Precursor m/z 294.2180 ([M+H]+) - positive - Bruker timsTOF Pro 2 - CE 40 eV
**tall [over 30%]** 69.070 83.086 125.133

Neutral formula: C16H27N3O2
Major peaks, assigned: 125.133 C9H17+, 83.086 C6H11+, 69.070 C5H9+
Please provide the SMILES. Cc1noc(C(C)N(C)C(=O)C2CC(C)CC(C)(C)C2)n1
